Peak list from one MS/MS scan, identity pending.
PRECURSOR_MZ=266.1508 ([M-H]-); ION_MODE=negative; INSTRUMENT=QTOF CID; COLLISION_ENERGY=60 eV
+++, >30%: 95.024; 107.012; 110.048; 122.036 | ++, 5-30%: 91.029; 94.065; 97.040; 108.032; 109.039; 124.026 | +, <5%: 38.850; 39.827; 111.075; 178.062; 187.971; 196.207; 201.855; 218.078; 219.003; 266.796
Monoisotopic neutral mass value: 267.1583
Deduce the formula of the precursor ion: C13H20N3O3-
Base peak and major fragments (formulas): 124.026 C5H4N2O2-; 122.036 C5H4N3O-; 110.048 C5H6N2O-; 109.039 C5H5N2O-; 97.040 C4H5N2O-; 95.024 C4H3N2O-; 94.065 C6H8N-; 91.029 C5H3N2-
Assign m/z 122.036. C5H4N3O-
What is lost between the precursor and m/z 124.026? C8H16NO
Predicted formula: C13H21N3O3
Sum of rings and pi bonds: 5
Functional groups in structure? amide; phenol; morpholine; pyrazole
2D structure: Cn1nc(C(=O)N2CCOC(C(C)(C)C)C2)cc1O
